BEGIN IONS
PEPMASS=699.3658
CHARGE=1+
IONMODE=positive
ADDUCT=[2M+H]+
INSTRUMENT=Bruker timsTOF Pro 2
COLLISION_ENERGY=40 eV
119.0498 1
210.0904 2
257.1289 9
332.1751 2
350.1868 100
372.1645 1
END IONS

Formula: C21H23N3O2
Fragments: 350.1868 C21H24N3O2+; 257.1289 C15H17N2O2+
Rdbe: 12
Smiles: c1c(CN2CCC3C(=O)NCC3C2)cccc1C(=O)Nc1ccccc1
